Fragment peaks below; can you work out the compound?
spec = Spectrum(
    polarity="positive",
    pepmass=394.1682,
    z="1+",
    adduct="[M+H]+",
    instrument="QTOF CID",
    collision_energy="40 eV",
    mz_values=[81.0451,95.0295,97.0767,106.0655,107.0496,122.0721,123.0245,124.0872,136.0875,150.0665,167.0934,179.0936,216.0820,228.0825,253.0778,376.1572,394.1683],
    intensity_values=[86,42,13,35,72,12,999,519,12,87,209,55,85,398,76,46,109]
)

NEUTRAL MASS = 393.1601
PRECURSOR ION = C21H21FN5O2+
FRAGMENTS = 253.0778 C15H10FN2O+, 228.0825 C14H11FNO+, 216.0820 C13H11FNO+, 150.0665 C7H8N3O+, 124.0872 C6H10N3+, 123.0245 C7H4FO+, 107.0496 C7H7O+, 81.0451 C4H5N2+
FORMULA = C21H20FN5O2
RDBE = 14
GROUPS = amide; urea; benzene ring; imidazole; aryl fluoride
SMILES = c1cc(NC(=O)c2ccc(F)cc2)ccc1CNC(=O)N1CCn2cncc2C1
